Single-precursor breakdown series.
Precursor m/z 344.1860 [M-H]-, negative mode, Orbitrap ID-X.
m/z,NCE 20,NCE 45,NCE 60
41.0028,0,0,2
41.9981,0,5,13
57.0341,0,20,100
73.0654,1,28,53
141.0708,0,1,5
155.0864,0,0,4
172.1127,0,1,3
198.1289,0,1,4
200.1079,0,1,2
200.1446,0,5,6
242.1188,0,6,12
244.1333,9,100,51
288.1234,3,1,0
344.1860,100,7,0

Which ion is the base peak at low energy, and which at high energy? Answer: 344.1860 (C20H26NO4-) and 57.0341 (C3H5O-), respectively.
- Propose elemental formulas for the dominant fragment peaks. 244.1333 C15H18NO2-; 242.1188 C15H16NO2-; 73.0654 C4H9O-; 57.0341 C3H5O-; 41.9981 CNO-
- What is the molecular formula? C20H27NO4
- Molecular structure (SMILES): CC(C)(C)OC(=O)N1CCC2(CC1)CC(CC(=O)O)c1ccccc12
